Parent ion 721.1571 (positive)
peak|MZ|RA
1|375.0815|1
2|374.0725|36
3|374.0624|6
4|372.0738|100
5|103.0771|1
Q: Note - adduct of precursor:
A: [2M+Na]+
Q: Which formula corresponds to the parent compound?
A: C16H16ClN3O4
Q: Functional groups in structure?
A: amide; benzene ring; aryl chloride
Q: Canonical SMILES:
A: Cc1noc(COC2CN(C(=O)C3Cc4cc(Cl)ccc4O3)C2)n1
Q: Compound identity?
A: 5-({[1-(5-chloro-2,3-dihydro-1-benzofuran-2-carbonyl)azetidin-3-yl]oxy}methyl)-3-methyl-1,2,4-oxadiazole
Q: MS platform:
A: Bruker timsTOF Pro 2
Q: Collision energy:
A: 20/40/60 eV combined
Q: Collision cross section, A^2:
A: 258.7
